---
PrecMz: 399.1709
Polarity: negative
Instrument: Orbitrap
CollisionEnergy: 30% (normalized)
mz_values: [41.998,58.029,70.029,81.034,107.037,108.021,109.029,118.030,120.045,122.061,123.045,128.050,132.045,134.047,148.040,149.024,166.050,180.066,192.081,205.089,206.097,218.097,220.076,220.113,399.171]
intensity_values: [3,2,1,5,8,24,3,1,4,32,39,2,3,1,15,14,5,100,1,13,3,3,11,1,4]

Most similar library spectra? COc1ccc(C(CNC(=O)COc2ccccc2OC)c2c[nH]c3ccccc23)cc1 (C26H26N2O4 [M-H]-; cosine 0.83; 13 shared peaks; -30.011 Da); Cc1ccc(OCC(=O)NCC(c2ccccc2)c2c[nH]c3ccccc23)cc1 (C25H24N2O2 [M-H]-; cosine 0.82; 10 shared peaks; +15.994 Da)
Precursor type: [M-H]-
Formula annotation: C25H24N2O3
Write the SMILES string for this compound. COc1ccccc1OCC(=O)NCC(c1ccccc1)c1c[nH]c2ccccc12
